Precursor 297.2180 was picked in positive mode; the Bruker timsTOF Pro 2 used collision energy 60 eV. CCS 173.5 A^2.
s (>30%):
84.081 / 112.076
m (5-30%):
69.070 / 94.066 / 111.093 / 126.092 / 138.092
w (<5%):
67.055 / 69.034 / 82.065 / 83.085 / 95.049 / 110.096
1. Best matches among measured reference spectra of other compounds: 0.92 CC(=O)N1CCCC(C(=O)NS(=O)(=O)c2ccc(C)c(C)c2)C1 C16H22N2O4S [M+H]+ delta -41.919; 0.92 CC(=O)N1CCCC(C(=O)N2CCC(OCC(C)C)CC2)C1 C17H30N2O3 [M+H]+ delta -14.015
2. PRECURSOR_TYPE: [M+H]+
3. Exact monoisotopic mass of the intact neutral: 296.2100
4. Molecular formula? C16H28N2O3
5. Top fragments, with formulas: 138.092 C8H12NO+; 112.076 C6H10NO+; 84.081 C5H10N+
6. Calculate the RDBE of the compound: 4
7. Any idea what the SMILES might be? CC(=O)N1CCCC(C(=O)NCCOC2CCCCC2)C1
